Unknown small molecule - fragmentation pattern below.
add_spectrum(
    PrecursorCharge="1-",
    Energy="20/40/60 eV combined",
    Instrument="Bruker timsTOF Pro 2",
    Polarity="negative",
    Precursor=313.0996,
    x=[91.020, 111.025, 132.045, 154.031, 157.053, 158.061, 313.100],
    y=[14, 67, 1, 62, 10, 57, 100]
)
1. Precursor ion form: [M-H]-
2. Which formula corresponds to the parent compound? C17H15FN2O3
3. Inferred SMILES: CC(NC(=O)c1c(O)cccc1F)c1ccc2c(c1)CC(=O)N2
